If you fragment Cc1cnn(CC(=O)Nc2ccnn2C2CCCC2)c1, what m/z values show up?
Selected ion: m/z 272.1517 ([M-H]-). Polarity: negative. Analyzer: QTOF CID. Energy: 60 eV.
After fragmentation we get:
67.0293 | 3 (C3H3N2-); 79.0289 | 3 (C4H3N2-); 81.0331 | 3; 81.0455 | 19 (C4H5N2-);
82.0398 | 100 (C3H4N3-); 93.0449 | 6 (C5H5N2-); 108.0199 | 51 (C4H2N3O-)
